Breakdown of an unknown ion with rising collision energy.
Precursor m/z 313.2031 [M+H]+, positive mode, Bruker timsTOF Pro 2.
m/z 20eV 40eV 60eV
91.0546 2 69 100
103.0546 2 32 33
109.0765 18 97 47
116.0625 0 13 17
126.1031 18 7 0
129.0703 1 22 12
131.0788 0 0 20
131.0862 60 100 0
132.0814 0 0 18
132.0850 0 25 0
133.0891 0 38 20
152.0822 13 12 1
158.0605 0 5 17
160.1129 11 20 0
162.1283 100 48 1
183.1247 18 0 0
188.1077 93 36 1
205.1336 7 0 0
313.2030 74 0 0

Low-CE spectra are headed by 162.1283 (C11H16N+); high-CE spectra are headed by 91.0546 (C7H7+).
Question: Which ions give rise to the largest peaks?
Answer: 188.1077 C12H14NO+, 183.1247 C8H15N4O+, 162.1283 C11H16N+, 160.1129 C11H14N+, 158.0605 C10H8NO+, 152.0822 C7H10N3O+, 133.0891 C9H11N+, 132.0814 C9H10N+
Question: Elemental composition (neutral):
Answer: C18H24N4O
Question: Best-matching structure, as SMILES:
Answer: CN(CC1(c2ccccc2)CC1)C(=O)NCCc1ccnn1C
